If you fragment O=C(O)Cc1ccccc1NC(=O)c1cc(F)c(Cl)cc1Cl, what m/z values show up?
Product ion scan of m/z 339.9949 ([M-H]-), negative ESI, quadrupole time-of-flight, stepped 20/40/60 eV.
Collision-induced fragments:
<mass>132.0456 162.9523 296.0058</mass>
<abundance>6 100 53</abundance>
